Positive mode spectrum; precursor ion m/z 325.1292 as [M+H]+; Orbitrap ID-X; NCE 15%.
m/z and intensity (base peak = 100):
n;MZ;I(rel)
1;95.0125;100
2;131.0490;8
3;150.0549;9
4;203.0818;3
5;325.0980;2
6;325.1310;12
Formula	C17H16N4O3
Smiles	O=C(c1ccoc1)N1CC(n2cc(COc3ccccc3)nn2)C1
